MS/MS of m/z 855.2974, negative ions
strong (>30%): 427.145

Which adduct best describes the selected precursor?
[2M-H]-
Provide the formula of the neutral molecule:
C21H24N4O4S
RDBE:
12
MS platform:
Bruker timsTOF Pro 2
Collision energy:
40 eV
Collision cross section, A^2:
275.7
